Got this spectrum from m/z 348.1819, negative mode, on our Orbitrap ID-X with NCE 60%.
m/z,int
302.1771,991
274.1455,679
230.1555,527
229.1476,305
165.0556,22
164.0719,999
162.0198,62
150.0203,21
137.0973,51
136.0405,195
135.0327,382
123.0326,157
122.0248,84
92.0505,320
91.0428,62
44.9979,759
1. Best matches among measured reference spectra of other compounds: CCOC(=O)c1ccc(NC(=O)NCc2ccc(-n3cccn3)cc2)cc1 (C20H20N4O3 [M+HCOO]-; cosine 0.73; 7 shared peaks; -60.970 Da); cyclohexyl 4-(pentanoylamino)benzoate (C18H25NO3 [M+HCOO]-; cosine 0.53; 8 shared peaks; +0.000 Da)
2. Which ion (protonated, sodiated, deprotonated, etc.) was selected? [M+HCOO]-
3. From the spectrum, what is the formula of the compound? C18H25NO3
4. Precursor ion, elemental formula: C19H26NO5-
5. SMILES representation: CCOC(=O)c1ccc(NC(=O)CCC2CCCCC2)cc1
